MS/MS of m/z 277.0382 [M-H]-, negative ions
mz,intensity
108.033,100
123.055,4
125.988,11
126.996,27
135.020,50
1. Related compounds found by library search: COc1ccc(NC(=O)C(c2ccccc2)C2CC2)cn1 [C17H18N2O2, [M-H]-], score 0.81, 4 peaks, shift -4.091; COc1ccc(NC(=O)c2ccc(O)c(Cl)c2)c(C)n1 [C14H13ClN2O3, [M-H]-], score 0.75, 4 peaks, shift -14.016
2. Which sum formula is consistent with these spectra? C13H11ClN2O3
3. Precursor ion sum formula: C13H10ClN2O3-
4. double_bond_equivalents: 9
5. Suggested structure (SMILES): COc1ncccc1NC(=O)c1ccc(O)c(Cl)c1
6. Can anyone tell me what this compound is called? 3-chloro-4-hydroxy-N-(2-methoxypyridin-3-yl)benzamide
7. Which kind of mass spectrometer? Bruker timsTOF Pro 2
8. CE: 40 eV
9. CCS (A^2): 164.3
